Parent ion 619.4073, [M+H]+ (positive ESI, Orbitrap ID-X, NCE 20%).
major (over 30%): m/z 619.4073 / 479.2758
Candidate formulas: C32H52F2N8S (-0.6 ppm), C34H50N8O3 (-0.9 ppm), C26H51FN10O6 (+3.7 ppm), C28H52F2N8O5 (-4.6 ppm); 124 CHNOPSFCl formulas within 5 ppm
Formula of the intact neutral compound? C34H50N8O3
Which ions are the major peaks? 479.2758 C26H35N6O3+
Name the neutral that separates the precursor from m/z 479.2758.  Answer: C8H16N2
Substructure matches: amide; lactam; methoxy; tertiary amine; aniline nitrogen; benzene ring; piperazine
Can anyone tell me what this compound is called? Volasertib
Assigned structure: N(c1ncc2c(n1)N(C(C)C)C(CC)C(=O)N2C)c1ccc(C(=O)NC2CCC(N3CCN(CC4CC4)CC3)CC2)cc1OC
